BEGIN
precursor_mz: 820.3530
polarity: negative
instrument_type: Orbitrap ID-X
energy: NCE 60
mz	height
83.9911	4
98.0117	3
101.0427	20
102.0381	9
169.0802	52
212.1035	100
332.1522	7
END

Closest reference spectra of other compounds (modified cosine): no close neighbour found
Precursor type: [M+HCOO]-
What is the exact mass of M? 775.3550
Neutral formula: C40H53N7O5S2
What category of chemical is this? Amino acids, peptides, and analogues
What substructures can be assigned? amide, tertiary amine, urea, carbamate, benzene ring, morpholine, thiazole
Deduced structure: CC(C)c1nc(CN(C)C(=O)NC(CCN2CCOCC2)C(=O)NC(CCC(Cc2ccccc2)NC(=O)OCc2cncs2)Cc2ccccc2)cs1
Name: Cobicistat
